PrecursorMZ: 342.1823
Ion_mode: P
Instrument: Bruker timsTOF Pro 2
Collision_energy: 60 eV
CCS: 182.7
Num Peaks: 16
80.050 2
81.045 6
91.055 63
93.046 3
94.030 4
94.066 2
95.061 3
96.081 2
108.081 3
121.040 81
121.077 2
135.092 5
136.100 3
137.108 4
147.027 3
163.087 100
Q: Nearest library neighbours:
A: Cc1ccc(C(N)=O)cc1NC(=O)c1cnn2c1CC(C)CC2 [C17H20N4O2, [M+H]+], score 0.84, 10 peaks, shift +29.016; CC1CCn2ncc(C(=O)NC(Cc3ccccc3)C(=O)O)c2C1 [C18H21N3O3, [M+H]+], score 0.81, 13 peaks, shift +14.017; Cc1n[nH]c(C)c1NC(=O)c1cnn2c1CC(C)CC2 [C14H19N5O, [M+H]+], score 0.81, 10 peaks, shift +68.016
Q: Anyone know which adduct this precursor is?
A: [M+H]+
Q: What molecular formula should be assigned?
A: C19H23N3O3
Q: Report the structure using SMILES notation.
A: CC1CCn2ncc(C(=O)N(Cc3ccccc3)C(C)C(=O)O)c2C1
Q: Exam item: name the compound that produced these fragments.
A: 2-(N-benzyl-1-{5-methyl-4H,5H,6H,7H-pyrazolo[1,5-a]pyridin-3-yl}formamido)propanoic acid
